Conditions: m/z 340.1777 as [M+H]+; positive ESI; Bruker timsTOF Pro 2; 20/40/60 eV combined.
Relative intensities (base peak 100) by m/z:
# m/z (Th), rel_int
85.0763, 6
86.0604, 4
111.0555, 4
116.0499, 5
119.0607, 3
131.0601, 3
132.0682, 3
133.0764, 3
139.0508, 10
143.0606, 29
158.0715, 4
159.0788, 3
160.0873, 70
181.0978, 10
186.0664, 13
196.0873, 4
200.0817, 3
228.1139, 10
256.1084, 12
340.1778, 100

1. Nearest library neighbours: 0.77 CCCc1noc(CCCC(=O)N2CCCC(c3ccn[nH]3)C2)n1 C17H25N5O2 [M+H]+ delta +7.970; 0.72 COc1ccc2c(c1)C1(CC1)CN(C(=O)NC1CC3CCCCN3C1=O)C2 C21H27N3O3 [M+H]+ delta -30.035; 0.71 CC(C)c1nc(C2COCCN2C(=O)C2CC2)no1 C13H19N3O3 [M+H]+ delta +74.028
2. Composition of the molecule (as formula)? C18H21N5O2
3. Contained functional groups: amide; benzene ring; imidazole
4. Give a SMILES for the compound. CCCc1noc(CCCC(=O)Nc2cccc(-c3ncc[nH]3)c2)n1
